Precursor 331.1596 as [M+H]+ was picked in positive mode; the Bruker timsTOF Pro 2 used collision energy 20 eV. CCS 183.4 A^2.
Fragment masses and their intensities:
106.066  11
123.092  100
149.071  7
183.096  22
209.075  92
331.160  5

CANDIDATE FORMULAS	C18H28Cl2O (+1.8 ppm), C17H22N4OS (+2.7 ppm), C11H24F2N4O3S (-4.2 ppm); 46 CHNOPSFCl formulas within 10 ppm
FORMULA	C17H22N4OS
SMILES	O=C(NCCc1ccccn1)Nc1nc2c(s1)CCCCCC2
